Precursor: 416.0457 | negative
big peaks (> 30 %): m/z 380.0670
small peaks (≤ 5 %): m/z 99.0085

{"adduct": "[M+Cl]-", "candidate_formulas": "C10H14F3N9S2 (-0.7 ppm), C8H16F4N7O2PS (+0.8 ppm), C17H14F3N3O2S (+1.1 ppm); 78 CHNOPSFCl formulas within 5 ppm", "formula": "C17H14F3N3O2S", "fragments": "380.0670 C17H13F3N3O2S-", "neutral_losses": "ClH (hydrogen chloride) to 380.0670", "class": "Pyrazoles", "groups": "sulfonamide, benzene ring, pyrazole, trifluoromethyl", "smiles": "FC(F)(F)c1cc(-c2ccc(C)cc2)n(-c2ccc(S(N)(=O)=O)cc2)n1", "name": "celecoxib", "instrument": "Orbitrap ID-X", "collision_energy": "20% (normalized)"}
